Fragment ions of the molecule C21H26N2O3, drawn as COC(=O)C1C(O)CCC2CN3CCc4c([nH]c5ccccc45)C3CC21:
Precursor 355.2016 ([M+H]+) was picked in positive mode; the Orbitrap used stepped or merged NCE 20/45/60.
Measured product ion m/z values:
# abundant
144.081 [C10H10N+]; 355.201 [C21H27N2O3+]
# less abundant
117.070 [C9H9+]; 134.096 [C9H12N+]; 212.128 [C11H18NO3+]
# low abundance
143.073 [C10H9N+]; 162.091 [C10H12NO+]; 194.118 [C11H16NO2+]
